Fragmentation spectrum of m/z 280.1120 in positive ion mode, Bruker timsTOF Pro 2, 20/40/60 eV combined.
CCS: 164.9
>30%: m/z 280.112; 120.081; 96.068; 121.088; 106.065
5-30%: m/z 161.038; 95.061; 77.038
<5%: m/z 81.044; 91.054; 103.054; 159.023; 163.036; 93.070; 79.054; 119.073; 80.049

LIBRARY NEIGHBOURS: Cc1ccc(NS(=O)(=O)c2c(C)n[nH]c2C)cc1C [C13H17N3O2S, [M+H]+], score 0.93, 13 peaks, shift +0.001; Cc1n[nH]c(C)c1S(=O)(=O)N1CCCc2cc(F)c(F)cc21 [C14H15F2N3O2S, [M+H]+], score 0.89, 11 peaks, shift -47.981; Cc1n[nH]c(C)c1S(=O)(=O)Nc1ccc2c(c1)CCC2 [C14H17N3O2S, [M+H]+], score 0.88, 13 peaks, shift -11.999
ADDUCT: [M+H]+
CANDIDATE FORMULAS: C10H18FN3O3S (-2.0 ppm), C13H17N3O2S (+2.1 ppm), C10H15F2N3O4 (+6.0 ppm), C14H18NO3P (+8.2 ppm); 23 CHNOPSFCl formulas within 10 ppm
FORMULA: C13H17N3O2S
SMILES: N(c1ccc(C)cc1C)S(=O)(=O)c1c(C)n[nH]c1C
